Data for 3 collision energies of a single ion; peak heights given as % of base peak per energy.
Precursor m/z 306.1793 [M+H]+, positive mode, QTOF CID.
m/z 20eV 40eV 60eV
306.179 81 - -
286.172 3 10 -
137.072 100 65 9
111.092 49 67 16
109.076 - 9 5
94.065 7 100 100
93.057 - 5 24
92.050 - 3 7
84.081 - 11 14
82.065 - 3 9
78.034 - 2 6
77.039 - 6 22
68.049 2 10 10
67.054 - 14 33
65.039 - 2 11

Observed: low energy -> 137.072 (C7H9N2O+) base peak; high energy -> 94.065 (C6H8N+) base peak.
Question: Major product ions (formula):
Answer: 137.072 C7H9N2O+, 111.092 C6H11N2+, 94.065 C6H8N+, 93.057 C6H7N+, 84.081 C5H10N+, 77.039 C6H5+, 68.049 C4H6N+, 67.054 C5H7+
Question: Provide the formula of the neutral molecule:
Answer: C14H22F3N3O
Question: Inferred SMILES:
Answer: C(#N)C1CCN(C(=O)NC(CC(C)(C)C)C(F)(F)F)CC1
